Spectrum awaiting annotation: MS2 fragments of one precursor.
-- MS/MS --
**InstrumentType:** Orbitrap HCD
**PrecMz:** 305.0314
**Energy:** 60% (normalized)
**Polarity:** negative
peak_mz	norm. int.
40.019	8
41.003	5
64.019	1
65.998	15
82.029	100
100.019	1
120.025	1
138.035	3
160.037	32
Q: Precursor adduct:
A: [M+Cl]-
Q: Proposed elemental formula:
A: C12H9F3N2O2
Q: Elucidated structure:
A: FC(F)(F)c1ccc(NC(=O)c2cnoc2C)cc1
Q: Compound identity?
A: leflunomide
